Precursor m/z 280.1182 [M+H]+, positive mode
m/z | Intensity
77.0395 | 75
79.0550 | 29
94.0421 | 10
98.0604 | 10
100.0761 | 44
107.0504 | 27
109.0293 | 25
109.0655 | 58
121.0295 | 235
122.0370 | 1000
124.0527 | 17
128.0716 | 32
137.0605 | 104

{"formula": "C14H17NO5", "fragments": "137.0605 C8H9O2+; 122.0370 C7H6O2+; 121.0295 C7H5O2+", "smiles": "COc1ccccc1OCC(=O)N(CC(=O)O)C1CC1", "name": "2-[N-cyclopropyl-2-(2-methoxyphenoxy)acetamido]acetic acid", "instrument": "Bruker timsTOF Pro 2", "collision_energy": "40 eV", "ccs": "161.1"}
